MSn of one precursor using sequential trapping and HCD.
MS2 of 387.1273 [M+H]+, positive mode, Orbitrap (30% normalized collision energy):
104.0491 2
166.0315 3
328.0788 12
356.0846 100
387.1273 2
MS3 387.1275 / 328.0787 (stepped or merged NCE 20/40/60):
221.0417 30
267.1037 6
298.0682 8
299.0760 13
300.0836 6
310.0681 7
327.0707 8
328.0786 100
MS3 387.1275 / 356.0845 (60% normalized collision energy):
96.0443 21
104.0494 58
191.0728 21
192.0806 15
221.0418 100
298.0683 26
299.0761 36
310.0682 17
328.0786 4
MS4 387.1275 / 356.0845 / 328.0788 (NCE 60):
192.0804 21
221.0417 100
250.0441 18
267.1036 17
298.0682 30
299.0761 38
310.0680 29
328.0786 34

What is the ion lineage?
C22H19N4OS+, minus CH5N gives C21H14N3OS+, minus N2 gives C21H14NOS+
- Which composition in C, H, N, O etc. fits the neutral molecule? C22H18N4OS
- Structure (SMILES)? c1cccc(C(=O)NC)c1Sc1ccc2c(C=Cc3ccccn3)n[nH]c2c1
- Identity: Axitinib
